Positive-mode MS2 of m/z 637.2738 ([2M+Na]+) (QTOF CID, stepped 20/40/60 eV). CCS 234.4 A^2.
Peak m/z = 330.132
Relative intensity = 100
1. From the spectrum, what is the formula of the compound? C16H21NO5
2. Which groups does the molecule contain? carboxylic acid, amide, benzene ring
3. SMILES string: O=C(O)CCNC(=O)c1ccccc1COC1CCOCC1
